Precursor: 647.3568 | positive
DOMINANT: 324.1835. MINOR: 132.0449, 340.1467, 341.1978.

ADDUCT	[2M+H]+
FORMULA	C18H21N5O
PRECURSOR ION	C36H43N10O2+
SMILES	Cn1ccnc1CC1CCN(c2nc3ccccc3c(=O)[nH]2)CC1
INSTRUMENT	Bruker timsTOF Pro 2
COLLISION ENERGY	40 eV
CCS	239.1
